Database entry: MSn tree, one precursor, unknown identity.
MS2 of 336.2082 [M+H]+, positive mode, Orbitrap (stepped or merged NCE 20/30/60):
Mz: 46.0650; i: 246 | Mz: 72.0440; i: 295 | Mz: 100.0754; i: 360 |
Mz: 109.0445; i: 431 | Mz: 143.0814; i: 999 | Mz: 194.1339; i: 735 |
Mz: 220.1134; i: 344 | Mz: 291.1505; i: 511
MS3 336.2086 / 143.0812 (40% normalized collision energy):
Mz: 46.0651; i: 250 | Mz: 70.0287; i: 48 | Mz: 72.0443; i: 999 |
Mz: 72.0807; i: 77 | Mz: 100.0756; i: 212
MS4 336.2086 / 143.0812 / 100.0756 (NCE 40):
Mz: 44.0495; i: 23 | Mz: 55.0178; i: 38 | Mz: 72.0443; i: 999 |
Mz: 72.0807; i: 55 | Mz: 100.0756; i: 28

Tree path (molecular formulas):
C18H27FN3O2+, minus C12H16FN gives C6H11N2O2+, minus CHNO gives C5H10NO+
Question: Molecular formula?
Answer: C18H26FN3O2
Question: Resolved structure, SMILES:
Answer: CN(C)C(=O)CCNC(=O)N1CCC(Cc2cccc(F)c2)CC1
